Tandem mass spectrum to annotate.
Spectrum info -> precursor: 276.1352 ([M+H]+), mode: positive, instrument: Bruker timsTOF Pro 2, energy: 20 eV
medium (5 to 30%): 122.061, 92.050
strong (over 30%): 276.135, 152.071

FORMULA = C14H17N3O3
SMILES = COc1ccnc(Cn2cnc(C)c(C)c2=O)c1OC
